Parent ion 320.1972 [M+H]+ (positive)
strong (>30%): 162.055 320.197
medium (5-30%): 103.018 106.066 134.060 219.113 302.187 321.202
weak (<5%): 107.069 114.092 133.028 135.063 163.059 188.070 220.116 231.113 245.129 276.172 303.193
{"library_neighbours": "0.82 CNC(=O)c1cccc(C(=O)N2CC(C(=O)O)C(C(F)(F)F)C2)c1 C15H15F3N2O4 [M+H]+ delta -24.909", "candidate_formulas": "C17H25N3O3 (+1.0 ppm), C10H25N9OS (-1.1 ppm), C15H30NO4P (-4.1 ppm); 16 CHNOPSFCl formulas within 10 ppm", "formula": "C17H25N3O3", "fragments": "302.187 C17H24N3O2+; 219.113 C12H15N2O2+; 162.055 C9H8NO2+; 134.060 C8H8NO+; 114.092 C6H12NO+; 106.066 C7H8N+; 103.018 C7H3O+", "neutral_losses": "H2O (water) to 302.187", "groups": "amide, alcohol, tertiary amine, benzene ring", "smiles": "CNC(=O)c1cccc(C(=O)N2CCCN(C(C)CO)CC2)c1", "instrument": "Bruker timsTOF Pro 2", "collision_energy": "20/40/60 eV combined"}
